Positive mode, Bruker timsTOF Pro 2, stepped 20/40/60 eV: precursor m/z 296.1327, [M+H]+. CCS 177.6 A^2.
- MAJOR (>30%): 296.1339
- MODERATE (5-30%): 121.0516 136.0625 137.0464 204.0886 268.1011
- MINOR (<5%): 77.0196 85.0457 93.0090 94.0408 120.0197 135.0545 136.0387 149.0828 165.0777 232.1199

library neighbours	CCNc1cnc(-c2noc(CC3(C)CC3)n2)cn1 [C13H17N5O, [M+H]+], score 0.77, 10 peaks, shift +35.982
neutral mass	295.1245
formula	C13H15F2N5O
smiles	CCNc1cnc(-c2noc(CC3CC(F)(F)C3)n2)cn1
